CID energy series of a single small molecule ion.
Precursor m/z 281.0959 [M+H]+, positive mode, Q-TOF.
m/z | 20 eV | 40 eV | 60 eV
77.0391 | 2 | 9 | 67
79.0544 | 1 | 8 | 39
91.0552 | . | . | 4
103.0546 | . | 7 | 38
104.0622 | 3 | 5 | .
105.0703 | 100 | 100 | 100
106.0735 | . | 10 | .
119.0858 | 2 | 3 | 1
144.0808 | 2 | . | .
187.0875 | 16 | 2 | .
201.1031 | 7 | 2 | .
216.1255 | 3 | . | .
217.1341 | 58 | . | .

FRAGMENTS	105.0703 C8H9+; 103.0546 C8H7+; 79.0544 C6H7+; 77.0391 C6H5+
FORMULA	C13H16N2O3S
SMILES	CCc1nnc(CS(=O)(=O)Cc2ccccc2C)o1
NAME	2-ethyl-5-{[(2-methylphenyl)methanesulfonyl]methyl}-1,3,4-oxadiazole
